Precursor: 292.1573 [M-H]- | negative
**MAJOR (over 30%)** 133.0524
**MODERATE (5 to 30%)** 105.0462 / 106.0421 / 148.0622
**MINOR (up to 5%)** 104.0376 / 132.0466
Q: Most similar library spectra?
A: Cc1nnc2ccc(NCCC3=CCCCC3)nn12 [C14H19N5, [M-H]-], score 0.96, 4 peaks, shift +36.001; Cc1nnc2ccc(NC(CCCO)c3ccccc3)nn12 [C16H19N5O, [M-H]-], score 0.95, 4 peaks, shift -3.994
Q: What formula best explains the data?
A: C17H19N5
Q: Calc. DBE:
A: 11
Q: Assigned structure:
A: C1(Nc2ccc3nnc(C)n3n2)C(c2ccccc2)C1(C)C
Q: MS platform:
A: Bruker timsTOF Pro 2
Q: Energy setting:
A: 40 eV
Q: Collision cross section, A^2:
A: 174.0
